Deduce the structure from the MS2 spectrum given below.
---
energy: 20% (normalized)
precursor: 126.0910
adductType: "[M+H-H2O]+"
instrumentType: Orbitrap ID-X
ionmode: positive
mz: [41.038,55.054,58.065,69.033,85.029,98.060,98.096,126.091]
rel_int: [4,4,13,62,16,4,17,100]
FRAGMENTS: 98.096 C6H12N+; 69.033 C4H5O+; 58.065 C3H8N+
FORMULA: C7H13NO2
RDBE: 2
GROUPS: carboxylic acid, secondary amine, pyrrolidine
SMILES: CCC1NCCC1C(=O)O
NAME: 2-ethylpyrrolidine-3-carboxylic acid
